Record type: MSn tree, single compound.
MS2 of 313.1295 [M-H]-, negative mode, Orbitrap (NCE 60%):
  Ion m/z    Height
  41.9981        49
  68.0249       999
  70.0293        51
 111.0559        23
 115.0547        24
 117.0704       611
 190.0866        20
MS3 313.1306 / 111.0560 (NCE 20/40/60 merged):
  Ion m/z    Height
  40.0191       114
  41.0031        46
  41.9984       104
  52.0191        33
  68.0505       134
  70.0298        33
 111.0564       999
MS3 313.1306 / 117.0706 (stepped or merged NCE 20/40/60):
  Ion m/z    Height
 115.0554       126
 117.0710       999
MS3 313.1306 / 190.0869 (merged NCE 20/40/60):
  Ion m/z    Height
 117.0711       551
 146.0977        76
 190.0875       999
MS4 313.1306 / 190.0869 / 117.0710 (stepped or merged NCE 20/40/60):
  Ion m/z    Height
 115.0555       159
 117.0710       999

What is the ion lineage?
C16H17N4O3-, minus C7H8N4O3 gives C9H9-
C16H17N4O3-, minus C5H5N3O gives C11H12NO2-, minus C2H3NO2 gives C9H9-
FORMULA: C16H18N4O3
SMILES: C(Cn1ccnn1)C(=O)N1CC(C(=O)O)C(c2ccccc2)C1
